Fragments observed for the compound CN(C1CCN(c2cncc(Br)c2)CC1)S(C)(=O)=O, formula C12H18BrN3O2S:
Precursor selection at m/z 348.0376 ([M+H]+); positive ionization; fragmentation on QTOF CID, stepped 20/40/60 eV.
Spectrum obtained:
• 348.0388/100 = C12H19BrN3O2S+
• 239.0186/23 = C10H12BrN2+
• 211.9943/31 = C8H9BrN2+
• 210.9870/56 = C8H8BrN2+
• 196.9715/11 = C7H6BrN2+
• 186.9811/14
• 186.9694/13
• 184.9773/26
• 183.9762/9 = C7H7BrN+
• 133.0765/16 = C8H9N2+
CCS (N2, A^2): 170.8
